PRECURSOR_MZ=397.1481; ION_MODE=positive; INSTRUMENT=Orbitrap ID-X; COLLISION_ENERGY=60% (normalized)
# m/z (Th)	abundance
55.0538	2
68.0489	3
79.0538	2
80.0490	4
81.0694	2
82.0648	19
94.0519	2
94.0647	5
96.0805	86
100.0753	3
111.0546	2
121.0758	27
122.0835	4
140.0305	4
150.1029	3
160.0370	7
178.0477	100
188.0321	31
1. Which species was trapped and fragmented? [M+H]+
2. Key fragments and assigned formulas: 188.0321 C8H5F3NO+; 121.0758 C7H9N2+; 96.0805 C6H10N+
3. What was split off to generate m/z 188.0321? C10H15N3O2
4. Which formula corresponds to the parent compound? C18H19F3N4O3
5. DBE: 10
6. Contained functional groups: amide, methoxy, pyridine, pyrrolidine, trifluoromethyl
7. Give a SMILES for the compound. COCc1nnc(C23CCC2CCN3C(=O)Cc2cc(C(F)(F)F)ccn2)o1
